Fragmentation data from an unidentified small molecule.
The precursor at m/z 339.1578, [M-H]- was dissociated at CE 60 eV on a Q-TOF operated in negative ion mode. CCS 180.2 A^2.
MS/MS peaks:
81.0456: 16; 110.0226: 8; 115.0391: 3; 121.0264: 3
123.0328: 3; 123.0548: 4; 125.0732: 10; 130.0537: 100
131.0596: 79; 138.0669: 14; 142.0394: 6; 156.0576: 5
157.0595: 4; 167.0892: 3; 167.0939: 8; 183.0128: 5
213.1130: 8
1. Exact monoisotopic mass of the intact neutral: 340.1648
2. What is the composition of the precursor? C17H19N6O2-
3. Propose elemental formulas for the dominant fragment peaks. 138.0669 C6H8N3O-; 131.0596 C8H7N2-; 130.0537 C8H6N2-; 125.0732 C6H9N2O-; 81.0456 C4H5N2-
4. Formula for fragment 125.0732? C6H9N2O-
5. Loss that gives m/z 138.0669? C11H11N3O
6. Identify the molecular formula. C17H20N6O2
7. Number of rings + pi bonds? 11
8. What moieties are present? amide; tertiary amine; benzene ring; pyrrolidine; pyrazole
9. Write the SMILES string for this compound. CC(=O)NC1(c2nc(C)no2)CCN(Cc2ccc3cn[nH]c3c2)C1
